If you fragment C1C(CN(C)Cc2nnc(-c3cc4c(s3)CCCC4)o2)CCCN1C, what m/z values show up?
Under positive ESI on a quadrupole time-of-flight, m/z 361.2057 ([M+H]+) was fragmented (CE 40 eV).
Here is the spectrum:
>30% | 112.1126 [C7H14N+], 155.1547 [C9H19N2+], 165.0375
5-30% | 98.0969 [C6H12N+], 110.0970 [C7H12N+], 163.0581, 219.0596 [C11H11N2OS+], 361.2081 [C19H29N4OS+]
Ion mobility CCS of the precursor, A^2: 194.8
